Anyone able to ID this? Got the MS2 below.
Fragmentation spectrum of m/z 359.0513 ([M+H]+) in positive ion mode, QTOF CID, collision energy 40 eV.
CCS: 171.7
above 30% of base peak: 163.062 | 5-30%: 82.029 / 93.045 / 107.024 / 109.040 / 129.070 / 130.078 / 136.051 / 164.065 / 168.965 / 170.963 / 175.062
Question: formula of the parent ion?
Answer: C16H16BrN4O+
Question: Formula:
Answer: C16H15BrN4O
Question: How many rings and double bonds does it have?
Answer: 11
Question: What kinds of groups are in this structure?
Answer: aniline nitrogen; benzene ring; pyrimidine; aryl bromide
Question: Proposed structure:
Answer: Cc1noc2ncnc(N3CC(Cc4ccccc4Br)C3)c12
